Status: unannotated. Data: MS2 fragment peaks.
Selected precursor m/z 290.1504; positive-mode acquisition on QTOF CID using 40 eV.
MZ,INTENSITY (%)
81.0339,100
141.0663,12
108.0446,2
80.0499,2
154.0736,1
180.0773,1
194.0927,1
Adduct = [M+H]+
Formula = C15H19N3O3
Rdbe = 8
Smiles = Cn1c(CN(Cc2ccco2)C2CC2)cc(=O)n(C)c1=O
